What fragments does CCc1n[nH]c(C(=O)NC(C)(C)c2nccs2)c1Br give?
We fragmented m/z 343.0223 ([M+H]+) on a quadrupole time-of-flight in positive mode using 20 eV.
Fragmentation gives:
tall, above 30% of base peak: [126.0378 [C6H8NS+]]
medium, 5-30%: [217.9932 [C6H9BrN3O+] 200.9671 [C6H6BrN2O+]]
short, below 5%: [343.0226 [C12H16BrN4OS+]]
CCS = 170.5
